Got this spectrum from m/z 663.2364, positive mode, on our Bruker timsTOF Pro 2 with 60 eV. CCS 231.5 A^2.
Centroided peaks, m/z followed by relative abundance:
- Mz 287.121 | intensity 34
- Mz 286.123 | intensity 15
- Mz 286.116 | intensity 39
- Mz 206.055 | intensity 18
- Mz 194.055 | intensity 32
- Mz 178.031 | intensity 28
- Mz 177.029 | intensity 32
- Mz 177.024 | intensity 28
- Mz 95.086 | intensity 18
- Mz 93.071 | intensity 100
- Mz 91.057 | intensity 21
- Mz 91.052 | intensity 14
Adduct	[2M+H]+
Formula	C14H16F3N3O3
Fragments	286.116 C13H15F3N3O+, 95.086 C7H11+
Smiles	Cc1c(C(F)(F)F)n[nH]c1C(=O)NC1CC2CC(C(=O)O)CC21
